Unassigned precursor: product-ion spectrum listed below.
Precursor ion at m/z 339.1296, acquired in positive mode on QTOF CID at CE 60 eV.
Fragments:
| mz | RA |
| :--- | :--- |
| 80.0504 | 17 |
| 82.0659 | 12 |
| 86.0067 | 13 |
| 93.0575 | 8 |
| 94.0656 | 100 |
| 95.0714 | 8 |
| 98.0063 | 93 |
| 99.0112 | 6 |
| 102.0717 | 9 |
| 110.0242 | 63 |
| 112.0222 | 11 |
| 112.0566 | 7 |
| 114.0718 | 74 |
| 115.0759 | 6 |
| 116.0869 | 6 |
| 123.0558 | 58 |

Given [M+H]+, one obtains M = 339.1296 - 1.0073 = 338.1223 Da.
Elemental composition C15H19FN4O2S (+3.1 ppm, RDBE 8), picked from 69 formulas within 10 ppm.
Fragment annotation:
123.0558 C6H7N2O+, loss of C9H13FN2OS
116.0869 C6H11FN+, loss of C9H9N3O2S
114.0718 C6H9FN+, loss of C9H11N3O2S
112.0566 C6H7FN+, loss of C9H13N3O2S
110.0242 C5H4NO2+, loss of C10H16FN3S
102.0717 C5H9FN+, loss of C10H11N3O2S
98.0063 C4H4NS+, loss of C11H16FN3O2
94.0656 C6H8N+, loss of C9H12FN3O2S
82.0659 C5H8N+, loss of C10H12FN3O2S
Bond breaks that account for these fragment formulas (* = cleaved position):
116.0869 *CC1CC(F)CN1C*
114.0718 *CC1CC(F)CN1C*
112.0566 *CC1CC(F)CN1C*
110.0242 *C(=O)c1cc(C)on1
So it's Cc1cc(C(=O)N(C)CC2CC(F)CN2Cc2nccs2)no1, which fits C15H19FN4O2S.
